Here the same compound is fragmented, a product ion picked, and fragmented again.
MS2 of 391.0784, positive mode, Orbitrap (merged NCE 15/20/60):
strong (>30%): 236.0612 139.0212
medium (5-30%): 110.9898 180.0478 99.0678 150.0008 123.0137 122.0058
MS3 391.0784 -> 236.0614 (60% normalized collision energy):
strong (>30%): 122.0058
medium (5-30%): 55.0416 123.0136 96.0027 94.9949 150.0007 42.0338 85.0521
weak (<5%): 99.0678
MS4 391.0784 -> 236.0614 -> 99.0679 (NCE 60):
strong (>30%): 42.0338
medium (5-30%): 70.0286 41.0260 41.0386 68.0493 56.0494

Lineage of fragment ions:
C18H19N2O4S2+ -(C7H7O2S)-> C11H12N2O2S+
ADDUCT: [M+H]+
FORMULA: C18H18N2O4S2
SMILES: Cc1ccc(S(=O)(=O)c2nc(-c3cccs3)oc2N2CCOCC2)cc1
